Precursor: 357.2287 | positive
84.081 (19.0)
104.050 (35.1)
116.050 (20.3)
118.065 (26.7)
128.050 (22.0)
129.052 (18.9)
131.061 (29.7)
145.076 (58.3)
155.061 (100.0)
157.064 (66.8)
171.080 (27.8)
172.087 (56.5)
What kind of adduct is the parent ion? [M+H]+. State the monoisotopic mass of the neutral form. 356.2212. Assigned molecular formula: C20H28N4O2. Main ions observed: 172.087 C10H10N3+; 157.064 C11H9O+; 155.061 C10H7N2+; 145.076 C9H9N2+; 104.050 C7H6N+. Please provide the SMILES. CCN(C(=O)c1cccc(Nc2cnn(C)c2)c1)C1CCOC(C)(C)C1. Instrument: Bruker timsTOF Pro 2. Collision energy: 60 eV. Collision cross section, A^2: 187.2.
